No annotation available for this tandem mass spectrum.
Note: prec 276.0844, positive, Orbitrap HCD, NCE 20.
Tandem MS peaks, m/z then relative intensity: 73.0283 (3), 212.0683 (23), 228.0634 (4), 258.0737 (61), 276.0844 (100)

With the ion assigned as [M+H]+, the free molecule has mass 276.0844 - 1.0073 = 275.0771.
18 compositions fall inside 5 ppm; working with C12H12F3NO3 (+0.7 ppm; RDBE 6).
Reading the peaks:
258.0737 C12H11F3NO2+, loss of water (H2O)
228.0634 C11H9F3NO+, loss of CH4O2
212.0683 C11H9F3N+, loss of CH4O3
Cleaved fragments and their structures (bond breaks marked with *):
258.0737 *C(=O)c1cc(C(F)(F)F)ccc1N1CCOCC1
228.0634 *c1cc(C(F)(F)F)ccc1N1CCOCC1
Assigned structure O=C(O)c1cc(C(F)(F)F)ccc1N1CCOCC1; molecular formula C12H12F3NO3.
